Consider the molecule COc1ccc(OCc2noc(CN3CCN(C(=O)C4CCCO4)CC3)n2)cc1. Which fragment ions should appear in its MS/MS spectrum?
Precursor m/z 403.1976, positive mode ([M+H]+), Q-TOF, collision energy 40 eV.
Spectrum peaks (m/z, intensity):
<peaks>
• 71.0492		143 [C4H7O+]
• 98.0838		36 [C5H10N2+]
• 99.0919		326 [C5H11N2+]
• 142.0868		48 [C7H12NO2+]
• 154.0870		32 [C8H12NO2+]
• 169.1342		102 [C9H17N2O+]
• 197.1293		999 [C10H17N2O2+]
</peaks>
Ion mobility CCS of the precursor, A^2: 183.6
